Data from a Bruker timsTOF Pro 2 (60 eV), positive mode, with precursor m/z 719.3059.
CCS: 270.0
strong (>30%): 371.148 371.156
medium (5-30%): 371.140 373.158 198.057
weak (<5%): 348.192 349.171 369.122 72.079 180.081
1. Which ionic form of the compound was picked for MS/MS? [2M+Na]+
2. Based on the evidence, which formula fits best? C20H20N4O2
3. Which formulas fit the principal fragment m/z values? 371.148 C20H20N4NaO2+
4. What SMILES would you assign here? CC(C)Oc1cccc(NC(=O)c2cccc(Nc3ncccn3)c2)c1
5. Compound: N-[3-(propan-2-yloxy)phenyl]-3-[(pyrimidin-2-yl)amino]benzamide
